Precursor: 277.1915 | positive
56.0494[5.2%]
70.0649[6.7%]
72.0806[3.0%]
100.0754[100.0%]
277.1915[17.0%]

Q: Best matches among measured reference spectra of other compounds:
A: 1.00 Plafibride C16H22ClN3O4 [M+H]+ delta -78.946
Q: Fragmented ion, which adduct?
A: [M+H]+
Q: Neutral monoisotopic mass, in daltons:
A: 276.1838
Q: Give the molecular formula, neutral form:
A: C16H24N2O2
Q: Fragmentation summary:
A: 100.0754 C5H10NO+, 70.0649 C4H8N+, 56.0494 C3H6N+
Q: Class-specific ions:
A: 100.0754 = methylene-morpholinium
Q: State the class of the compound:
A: Organoheterocyclic compounds / Indoles and derivatives
Q: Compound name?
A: Molindone
Q: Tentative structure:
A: c1(C)[nH]c2c(c1CC)C(=O)C(CN1CCOCC1)CC2
Q: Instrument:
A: Orbitrap ID-X
Q: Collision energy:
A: merged NCE 20/30/60
